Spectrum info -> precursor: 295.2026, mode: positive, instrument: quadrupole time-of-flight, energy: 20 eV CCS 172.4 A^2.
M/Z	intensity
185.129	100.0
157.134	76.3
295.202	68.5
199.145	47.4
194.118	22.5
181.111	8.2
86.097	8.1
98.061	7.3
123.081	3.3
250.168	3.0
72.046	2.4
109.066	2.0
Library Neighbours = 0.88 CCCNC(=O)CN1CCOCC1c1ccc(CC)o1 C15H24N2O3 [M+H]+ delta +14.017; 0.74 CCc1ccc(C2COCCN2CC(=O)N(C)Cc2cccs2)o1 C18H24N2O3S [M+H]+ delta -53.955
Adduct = [M+H]+
Formula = C16H26N2O3
Precursor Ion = C16H27N2O3+
Fragments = 199.145 C10H19N2O2+; 194.118 C11H16NO2+; 185.129 C9H17N2O2+; 181.111 C10H15NO2+; 157.134 C8H17N2O+; 123.081 C8H11O+; 98.061 C5H8NO+; 86.097 C5H12N+
Smiles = C1(c2ccc(CC)o2)COCCN1CC(=O)NCC(C)C
